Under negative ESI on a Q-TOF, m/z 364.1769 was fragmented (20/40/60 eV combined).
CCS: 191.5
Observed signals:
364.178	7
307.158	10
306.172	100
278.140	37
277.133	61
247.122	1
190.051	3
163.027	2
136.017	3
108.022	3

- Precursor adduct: [M-H]-
- What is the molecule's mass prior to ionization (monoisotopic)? 365.1838
- Formula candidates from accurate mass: C19H27NO6 (+0.9 ppm), C11H25FN9O2P (-3.0 ppm), C14H28ClN5O4 (+3.3 ppm); 41 CHNOPSFCl formulas within 10 ppm
- What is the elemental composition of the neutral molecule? C19H27NO6
- Identify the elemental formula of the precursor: C19H26NO6-
- What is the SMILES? C1OCCN(C(=O)c2ccc(OCC(=O)O)c(OCC)c2)C1CC(C)C
